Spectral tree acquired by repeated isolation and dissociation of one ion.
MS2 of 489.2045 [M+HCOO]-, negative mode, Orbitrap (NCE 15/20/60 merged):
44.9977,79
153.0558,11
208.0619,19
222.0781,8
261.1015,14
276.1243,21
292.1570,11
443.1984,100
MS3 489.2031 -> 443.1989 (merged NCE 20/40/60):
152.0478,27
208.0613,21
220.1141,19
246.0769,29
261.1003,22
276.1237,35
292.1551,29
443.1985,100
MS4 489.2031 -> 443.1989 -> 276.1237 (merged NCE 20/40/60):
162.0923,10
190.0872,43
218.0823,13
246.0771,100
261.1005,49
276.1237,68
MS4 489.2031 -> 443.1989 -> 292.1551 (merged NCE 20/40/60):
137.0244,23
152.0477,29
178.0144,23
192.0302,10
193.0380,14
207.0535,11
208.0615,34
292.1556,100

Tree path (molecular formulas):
C25H30FN2O7- -(CH2O2)-> C24H28FN2O5- -(C9H10FNO)-> C15H18NO4-
C25H30FN2O7- -(CH2O2)-> C24H28FN2O5- -(C8H6FNO)-> C16H22NO4-
- Formula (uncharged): C24H29FN2O5
- Structure, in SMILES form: COc1cc(C(=O)N2CCCC(C)(C(=O)NCc3ccc(F)cc3)C2)cc(OC)c1OC
